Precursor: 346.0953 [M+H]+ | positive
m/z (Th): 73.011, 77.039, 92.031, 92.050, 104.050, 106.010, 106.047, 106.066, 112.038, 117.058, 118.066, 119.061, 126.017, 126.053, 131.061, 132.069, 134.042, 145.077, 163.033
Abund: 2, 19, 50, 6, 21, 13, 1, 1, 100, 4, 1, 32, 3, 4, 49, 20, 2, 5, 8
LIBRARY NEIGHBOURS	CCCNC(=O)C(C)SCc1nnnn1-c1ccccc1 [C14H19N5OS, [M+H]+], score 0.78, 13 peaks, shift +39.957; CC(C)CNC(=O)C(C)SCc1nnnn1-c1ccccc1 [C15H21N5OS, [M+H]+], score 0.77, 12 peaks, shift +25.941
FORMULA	C13H14F3N5OS
PRECURSOR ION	C13H15F3N5OS+
FRAGMENTS	126.053 C4H7F3N+; 126.017 C3H3F3NO+; 112.038 C3H5F3N+; 106.010 C3H2F2NO+; 92.031 C3H4F2N+
SMILES	CC(SCc1nnnn1-c1ccccc1)C(=O)NCC(F)(F)F
INSTRUMENT	Bruker timsTOF Pro 2
COLLISION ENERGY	60 eV
CCS	171.9
